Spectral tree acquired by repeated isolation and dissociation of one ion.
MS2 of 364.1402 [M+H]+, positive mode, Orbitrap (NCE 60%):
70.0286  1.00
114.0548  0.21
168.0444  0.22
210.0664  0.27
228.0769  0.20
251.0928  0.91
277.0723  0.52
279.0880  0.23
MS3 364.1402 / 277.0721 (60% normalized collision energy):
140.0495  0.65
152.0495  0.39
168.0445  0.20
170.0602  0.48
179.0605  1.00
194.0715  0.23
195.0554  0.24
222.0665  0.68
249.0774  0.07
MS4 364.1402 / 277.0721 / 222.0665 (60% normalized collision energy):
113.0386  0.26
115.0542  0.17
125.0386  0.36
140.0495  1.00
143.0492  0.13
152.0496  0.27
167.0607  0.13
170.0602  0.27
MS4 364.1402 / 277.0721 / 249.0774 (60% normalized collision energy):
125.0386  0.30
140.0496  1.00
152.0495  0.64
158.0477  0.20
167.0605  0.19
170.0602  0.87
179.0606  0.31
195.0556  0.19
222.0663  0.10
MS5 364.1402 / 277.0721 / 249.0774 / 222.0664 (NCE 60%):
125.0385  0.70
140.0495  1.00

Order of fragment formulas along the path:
C19H18N5O3+, minus C4H9NO gives C15H9N4O2+, minus C2HNO gives C13H8N3O+
C19H18N5O3+, minus C4H9NO gives C15H9N4O2+, minus CO gives C14H9N4O+, minus CHN gives C13H8N3O+
Empirical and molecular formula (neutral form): C19H17N5O3
Can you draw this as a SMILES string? Nc1nc2cc(-c3ccc4ncc(C(=O)N5CCOCC5)n4c3)ccc2o1
Assigned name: Serabelisib
